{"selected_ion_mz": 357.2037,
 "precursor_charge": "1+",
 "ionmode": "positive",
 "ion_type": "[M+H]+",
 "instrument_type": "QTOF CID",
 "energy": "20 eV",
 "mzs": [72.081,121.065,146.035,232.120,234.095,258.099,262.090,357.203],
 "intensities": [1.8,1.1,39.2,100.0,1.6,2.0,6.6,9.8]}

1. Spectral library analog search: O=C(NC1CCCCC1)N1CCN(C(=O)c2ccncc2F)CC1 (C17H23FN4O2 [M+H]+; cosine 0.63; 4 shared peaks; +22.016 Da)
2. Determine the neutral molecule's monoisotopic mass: 356.1961
3. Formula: C18H24N6O2
4. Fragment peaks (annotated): 232.120 C11H14N5O+; 146.035 C7H4N3O+
5. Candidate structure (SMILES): N1(C(=O)NC2CCCCC2)CCN(C(=O)c2cnn3cccnc23)CC1
